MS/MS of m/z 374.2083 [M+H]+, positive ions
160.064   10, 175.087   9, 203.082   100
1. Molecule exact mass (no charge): 373.2002
2. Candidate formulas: C13H33ClN5O3P (+0.2 ppm), C20H27N3O4 (+2.3 ppm), C16H33ClFNO5 (-5.6 ppm), C15H33F2N3OS2 (-6.1 ppm); 53 CHNOPSFCl formulas within 10 ppm
3. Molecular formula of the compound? C20H27N3O4
4. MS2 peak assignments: 203.082 C11H11N2O2+; 175.087 C10H11N2O+; 160.064 C9H8N2O+
5. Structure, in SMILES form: CC1C(=O)Nc2cc(C(=O)N3CCOCC4(CCOCC4)C3)ccc2N1C
6. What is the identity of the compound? 7-{3,8-dioxa-11-azaspiro[5.6]dodecane-11-carbonyl}-3,4-dimethyl-1,2,3,4-tetrahydroquinoxalin-2-one
7. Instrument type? Bruker timsTOF Pro 2
8. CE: 40 eV
9. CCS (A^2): 192.3
